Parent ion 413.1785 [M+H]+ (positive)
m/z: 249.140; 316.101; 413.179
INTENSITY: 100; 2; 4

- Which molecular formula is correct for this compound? C22H22F2N4O2
- Fragmentation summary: 249.140 C14H18FN2O+
- Can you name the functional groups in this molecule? amide; tertiary amine; benzene ring; piperidine; aryl fluoride
- SMILES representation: O=C(CN1CCCCC1c1nc(-c2ccc(F)cc2)no1)NCc1ccc(F)cc1
- Name: 2-{2-[3-(4-FLUOROPHENYL)-1,2,4-OXADIAZOL-5-YL]PIPERIDIN-1-YL}-N-[(4-FLUOROPHENYL)METHYL]ACETAMIDE
- MS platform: Orbitrap ID-X
- CE: NCE 15
